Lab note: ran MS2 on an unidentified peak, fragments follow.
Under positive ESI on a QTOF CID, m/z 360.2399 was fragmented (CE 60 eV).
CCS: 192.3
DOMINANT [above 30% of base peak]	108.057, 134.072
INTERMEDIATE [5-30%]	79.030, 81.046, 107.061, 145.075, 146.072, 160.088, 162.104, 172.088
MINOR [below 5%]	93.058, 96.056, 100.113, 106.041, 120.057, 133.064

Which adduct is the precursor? [M+H]+. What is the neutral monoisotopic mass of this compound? 359.2321. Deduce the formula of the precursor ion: C19H30N5O2+. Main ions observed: 162.104 C9H12N3+, 134.072 C7H8N3+, 108.057 C5H6N3+. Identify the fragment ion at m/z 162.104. C9H12N3+. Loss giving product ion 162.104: C10H18N2O2. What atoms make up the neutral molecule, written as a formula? C19H29N5O2. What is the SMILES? n1ccncc1N1CCC(C(=O)N2CCN(CC(C)C)C(=O)C2C)CC1.
